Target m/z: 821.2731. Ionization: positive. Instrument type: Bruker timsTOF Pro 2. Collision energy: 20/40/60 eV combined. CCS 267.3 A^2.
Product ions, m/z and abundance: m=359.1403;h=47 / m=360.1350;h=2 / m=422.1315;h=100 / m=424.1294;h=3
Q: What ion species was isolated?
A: [2M+Na]+
Q: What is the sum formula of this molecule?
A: C21H22FN3O2S
